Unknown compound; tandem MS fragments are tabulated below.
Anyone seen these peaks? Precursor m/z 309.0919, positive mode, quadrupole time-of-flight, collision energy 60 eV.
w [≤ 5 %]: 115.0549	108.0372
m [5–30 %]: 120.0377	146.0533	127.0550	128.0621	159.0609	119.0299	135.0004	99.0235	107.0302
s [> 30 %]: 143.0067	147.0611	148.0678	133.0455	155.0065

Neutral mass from [M+H]+: 309.0919 - 1.0073 = 308.0846 Da.
formula_candidates=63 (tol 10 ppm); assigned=C14H14ClFN4O; error=+2.0 ppm; rdbe=9
Product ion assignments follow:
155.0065 C8H5ClF+, loss of C6H10N4O
148.0678 C10H9F+, loss of C4H6ClN4O
147.0611 C10H8F+, loss of C4H7ClN4O
146.0533 C10H7F+, loss of C4H8ClN4O
143.0067 C7H5ClF+, loss of C7H10N4O
133.0455 C9H6F+, loss of C5H9ClN4O
120.0377 C8H5F+, loss of C6H10ClN4O
119.0299 C8H4F+, loss of C6H11ClN4O
107.0302 C7H4F+, loss of C7H11ClN4O
What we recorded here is N-{[1-(2-chloro-4-fluorophenyl)cyclopropyl]methyl}-2-(1H-1,2,3-triazol-1-yl)acetamide, with formula C14H14ClFN4O and SMILES O=C(Cn1ccnn1)NCC1(c2ccc(F)cc2Cl)CC1.
